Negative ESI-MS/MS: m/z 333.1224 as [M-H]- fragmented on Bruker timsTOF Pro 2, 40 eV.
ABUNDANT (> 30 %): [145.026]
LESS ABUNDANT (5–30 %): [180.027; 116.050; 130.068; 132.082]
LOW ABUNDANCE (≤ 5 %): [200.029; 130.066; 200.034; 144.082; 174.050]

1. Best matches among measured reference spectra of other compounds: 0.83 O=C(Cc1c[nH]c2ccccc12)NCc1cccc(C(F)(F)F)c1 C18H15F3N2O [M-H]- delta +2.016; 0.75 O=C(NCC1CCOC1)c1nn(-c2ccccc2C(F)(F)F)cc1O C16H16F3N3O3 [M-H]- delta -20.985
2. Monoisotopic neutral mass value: 334.1293
3. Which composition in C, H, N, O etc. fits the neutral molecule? C18H17F3N2O
4. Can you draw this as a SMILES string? O=C(NCc1cccc(C(F)(F)F)c1)N1CCc2ccccc2C1
